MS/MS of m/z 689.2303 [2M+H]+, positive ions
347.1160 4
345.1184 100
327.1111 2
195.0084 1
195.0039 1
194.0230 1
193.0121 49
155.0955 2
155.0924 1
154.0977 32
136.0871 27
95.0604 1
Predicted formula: C17H17FN4OS. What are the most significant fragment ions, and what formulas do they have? 345.1184 C17H18FN4OS+, 193.0121 C10H6FOS+, 136.0871 C7H10N3+. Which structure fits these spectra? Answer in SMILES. c1(C)c(C(=O)NC2CCc3nnc(C)n3C2)sc2cccc(F)c12. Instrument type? Bruker timsTOF Pro 2. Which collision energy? 60 eV. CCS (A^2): 253.3.
